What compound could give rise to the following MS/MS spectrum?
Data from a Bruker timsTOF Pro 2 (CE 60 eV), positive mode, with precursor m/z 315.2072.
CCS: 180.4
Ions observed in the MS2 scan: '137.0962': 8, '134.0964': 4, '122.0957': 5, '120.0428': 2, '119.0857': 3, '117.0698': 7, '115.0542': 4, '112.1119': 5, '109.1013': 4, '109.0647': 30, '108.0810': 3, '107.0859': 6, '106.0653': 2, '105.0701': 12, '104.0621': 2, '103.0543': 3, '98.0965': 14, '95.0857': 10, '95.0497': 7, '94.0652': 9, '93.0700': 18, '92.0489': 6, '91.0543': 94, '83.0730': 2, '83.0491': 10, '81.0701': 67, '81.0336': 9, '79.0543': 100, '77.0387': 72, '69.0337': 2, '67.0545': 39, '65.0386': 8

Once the [M+H]+ adduct is accounted for, M = 315.2072 - 1.0073 = 314.1999 Da.
Candidates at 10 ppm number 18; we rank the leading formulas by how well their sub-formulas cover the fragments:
C19H26N2O2 +1.6 ppm, 99%
C12H23FN8O +6.5 ppm, 99%
C16H27FN2O3 -2.1 ppm, 97%
C16H30N2O2S -9.2 ppm, 97%
C17H31O3P -3.7 ppm, 89%
Equal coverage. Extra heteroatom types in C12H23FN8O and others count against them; C19H26N2O2 stands (+1.6 ppm, RDBE 8).
Key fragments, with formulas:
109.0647 C7H9O+, loss of C12H18N2O
93.0700 C7H9+, loss of C12H18N2O2
91.0543 C7H7+, loss of C12H20N2O2
81.0701 C6H9+, loss of C13H18N2O2
79.0543 C6H7+, loss of C13H20N2O2
77.0387 C6H5+, loss of C13H22N2O2; phenyl
67.0545 C5H7+, loss of C14H20N2O2
What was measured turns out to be CC(CC(=O)Nc1ccccc1)NC1C2CCOC2C12CCC2, i.e. C19H26N2O2.
